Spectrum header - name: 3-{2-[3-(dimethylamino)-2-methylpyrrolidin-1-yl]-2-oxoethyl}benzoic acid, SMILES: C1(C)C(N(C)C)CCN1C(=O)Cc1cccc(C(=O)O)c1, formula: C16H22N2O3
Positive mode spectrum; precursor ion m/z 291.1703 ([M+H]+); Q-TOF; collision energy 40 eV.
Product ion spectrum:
82.0649; 5% C5H8N+
84.0812; 100% C5H10N+
89.0399; 2% C7H5+
101.1076; 2% C5H13N2+
112.1128; 16% C7H14N+
119.0491; 4% C8H7O+
129.1389; 2% C7H17N2+
135.0445; 93% C8H7O2+
263.1394; 3% C14H19N2O3+
Collision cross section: 163.1
